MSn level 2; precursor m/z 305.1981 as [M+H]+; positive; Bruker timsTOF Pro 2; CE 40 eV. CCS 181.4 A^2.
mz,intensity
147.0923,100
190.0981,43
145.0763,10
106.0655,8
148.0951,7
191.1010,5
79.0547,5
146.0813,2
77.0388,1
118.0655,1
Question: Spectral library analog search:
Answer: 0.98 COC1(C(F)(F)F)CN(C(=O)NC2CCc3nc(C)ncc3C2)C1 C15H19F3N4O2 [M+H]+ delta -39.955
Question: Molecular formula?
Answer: C16H24N4O2
Question: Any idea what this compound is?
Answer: N-(2-methyl-5,6,7,8-tetrahydroquinazolin-6-yl)-3-(propan-2-yloxy)azetidine-1-carboxamide
Question: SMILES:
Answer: Cc1ncc2c(n1)CCC(NC(=O)N1CC(OC(C)C)C1)C2
